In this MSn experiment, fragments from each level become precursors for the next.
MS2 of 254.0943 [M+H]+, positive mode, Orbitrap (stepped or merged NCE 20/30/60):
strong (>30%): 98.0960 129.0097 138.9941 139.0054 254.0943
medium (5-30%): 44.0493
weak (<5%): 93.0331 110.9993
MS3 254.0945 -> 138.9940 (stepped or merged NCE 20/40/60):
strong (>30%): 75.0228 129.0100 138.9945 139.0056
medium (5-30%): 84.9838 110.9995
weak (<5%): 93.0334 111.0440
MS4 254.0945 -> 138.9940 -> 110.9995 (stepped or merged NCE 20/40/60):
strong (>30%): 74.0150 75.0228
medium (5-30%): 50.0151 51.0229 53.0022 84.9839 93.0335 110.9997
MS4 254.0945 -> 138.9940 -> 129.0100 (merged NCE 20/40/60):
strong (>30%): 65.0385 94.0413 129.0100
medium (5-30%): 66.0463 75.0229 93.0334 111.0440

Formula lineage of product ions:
C13H17ClNO2+ -(C6H13NO)-> C7H4ClO+ -(CO)-> C6H4Cl+
{"formula": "C13H16ClNO2", "smiles": "C1CCCC(CO)N1C(=O)c1ccc(Cl)cc1"}
